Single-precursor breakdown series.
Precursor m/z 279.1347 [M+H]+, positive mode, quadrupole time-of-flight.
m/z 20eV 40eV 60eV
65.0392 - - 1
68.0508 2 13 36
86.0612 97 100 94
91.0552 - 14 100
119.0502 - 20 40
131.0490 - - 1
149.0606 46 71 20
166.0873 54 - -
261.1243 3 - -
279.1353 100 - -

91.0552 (C7H7+) becomes the base peak at high energy, while 279.1353 (C14H19N2O4+) holds that role at low energy.
formula	C14H18N2O4
smiles	O=C(NCCc1ccc2c(c1)OCO2)C1CC(O)CN1
